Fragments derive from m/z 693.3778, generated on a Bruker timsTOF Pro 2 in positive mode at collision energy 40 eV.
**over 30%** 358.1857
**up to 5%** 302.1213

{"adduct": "[2M+Na]+", "neutral_mass": "335.1957", "formula": "C16H25N5O3"}
